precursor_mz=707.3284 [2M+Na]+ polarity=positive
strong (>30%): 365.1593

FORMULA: C18H22N4O3
PRECURSOR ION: C36H44N8NaO6+
INSTRUMENT: Bruker timsTOF Pro 2
COLLISION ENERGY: 40 eV
CCS: 262.3
